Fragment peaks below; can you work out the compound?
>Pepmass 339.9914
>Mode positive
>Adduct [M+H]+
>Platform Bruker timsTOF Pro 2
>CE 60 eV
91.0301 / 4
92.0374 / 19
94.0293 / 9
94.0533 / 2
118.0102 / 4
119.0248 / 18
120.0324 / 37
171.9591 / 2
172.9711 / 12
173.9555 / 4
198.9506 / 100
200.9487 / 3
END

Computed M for [M+H]+: 339.9914 - 1.0073 = 338.9841
The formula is C10H9BrF3N3O2 (+3.2 ppm, RDBE 6).
Fragment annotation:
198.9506 C6H4BrN2O+, loss of C4H6F3NO
172.9711 C5H6BrN2+, loss of C5H4F3NO2
118.0102 C4H2F2NO+, loss of C6H8BrFN2O
92.0374 C5H4N2+, loss of C5H6BrF3NO2
Solution: N-(3-bromopyridin-4-yl)-3-hydroxy-3-(trifluoromethyl)azetidine-1-carboxamide (C10H9BrF3N3O2), SMILES O=C(Nc1ccncc1Br)N1CC(O)(C(F)(F)F)C1.
